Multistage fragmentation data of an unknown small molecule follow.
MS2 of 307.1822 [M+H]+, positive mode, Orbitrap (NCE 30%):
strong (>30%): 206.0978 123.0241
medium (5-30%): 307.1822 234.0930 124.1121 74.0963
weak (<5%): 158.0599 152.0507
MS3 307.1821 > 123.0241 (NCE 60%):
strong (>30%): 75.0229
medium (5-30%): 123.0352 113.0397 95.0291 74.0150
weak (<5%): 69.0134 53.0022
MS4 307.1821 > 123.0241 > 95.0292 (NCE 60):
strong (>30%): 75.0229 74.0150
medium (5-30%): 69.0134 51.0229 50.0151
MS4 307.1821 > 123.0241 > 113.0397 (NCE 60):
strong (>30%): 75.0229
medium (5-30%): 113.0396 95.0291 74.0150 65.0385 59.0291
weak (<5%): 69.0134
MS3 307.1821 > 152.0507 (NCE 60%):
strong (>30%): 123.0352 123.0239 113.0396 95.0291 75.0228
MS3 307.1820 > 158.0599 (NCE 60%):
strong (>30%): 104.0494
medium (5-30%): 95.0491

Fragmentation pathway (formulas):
C17H24FN2O2+ -(C10H20N2O)-> C7H4FO+ -(CO)-> C6H4F+
C17H24FN2O2+ -(C9H17NO)-> C8H7FNO+
C17H24FN2O2+ -(C7H16FNO)-> C10H8NO+
Q: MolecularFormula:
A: C17H23FN2O2
Q: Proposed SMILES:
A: N1(C(=O)c2ccccc2F)CCC(C(=O)NCCCC)CC1
